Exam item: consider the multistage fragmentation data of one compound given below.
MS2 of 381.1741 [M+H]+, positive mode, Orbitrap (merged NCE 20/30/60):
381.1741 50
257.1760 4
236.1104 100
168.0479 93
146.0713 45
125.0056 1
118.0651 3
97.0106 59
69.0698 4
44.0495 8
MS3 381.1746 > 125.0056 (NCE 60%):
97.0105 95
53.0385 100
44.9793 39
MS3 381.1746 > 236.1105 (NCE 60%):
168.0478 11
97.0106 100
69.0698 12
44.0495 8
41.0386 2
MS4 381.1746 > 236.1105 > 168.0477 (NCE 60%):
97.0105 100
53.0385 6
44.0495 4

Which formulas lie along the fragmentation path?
C21H25N4OS+ -(C15H20N4)-> C6H5OS+
C21H25N4OS+ -(C8H7N3)-> C13H18NOS+ -(C5H8)-> C8H10NOS+
{"formula": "C21H24N4OS", "smiles": "O=C(Cc1cccs1)N(CCn1ccc(-c2ccncc2)n1)C1CCCC1"}
